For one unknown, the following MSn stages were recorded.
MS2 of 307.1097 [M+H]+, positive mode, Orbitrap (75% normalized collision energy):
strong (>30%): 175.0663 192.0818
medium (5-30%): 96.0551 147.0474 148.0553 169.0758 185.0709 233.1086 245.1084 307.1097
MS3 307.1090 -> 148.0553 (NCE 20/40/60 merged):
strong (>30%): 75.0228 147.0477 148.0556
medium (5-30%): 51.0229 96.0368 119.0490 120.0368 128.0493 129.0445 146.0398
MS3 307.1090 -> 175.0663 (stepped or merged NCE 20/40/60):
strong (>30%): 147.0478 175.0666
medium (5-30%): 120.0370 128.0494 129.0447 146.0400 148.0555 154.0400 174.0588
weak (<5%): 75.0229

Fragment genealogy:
C15H16FN2O4+ -(C6H9NO4)-> C9H7FN+
C15H16FN2O4+ -(C5H8O4)-> C10H8FN2+
Which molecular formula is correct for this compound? C15H15FN2O4. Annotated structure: Cn1cc(C(=O)O)c(=O)c2cc(F)c(N3CCOCC3)cc21.
